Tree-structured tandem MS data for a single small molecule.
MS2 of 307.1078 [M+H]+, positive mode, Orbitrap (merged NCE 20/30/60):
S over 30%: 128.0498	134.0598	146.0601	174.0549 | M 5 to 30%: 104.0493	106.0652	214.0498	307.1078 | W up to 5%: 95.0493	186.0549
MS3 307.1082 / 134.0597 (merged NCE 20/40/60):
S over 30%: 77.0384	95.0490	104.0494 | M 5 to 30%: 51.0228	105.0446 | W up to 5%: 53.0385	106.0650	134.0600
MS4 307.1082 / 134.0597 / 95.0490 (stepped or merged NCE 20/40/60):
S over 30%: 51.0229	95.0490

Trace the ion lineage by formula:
C18H15N2O3+, minus C10H7NO2 gives C8H8NO+, minus C2HN gives C6H7O+
{"formula": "C18H14N2O3", "smiles": "c1cc(C(=O)OCC(=O)Nc2ccccc2)nc2ccccc12"}
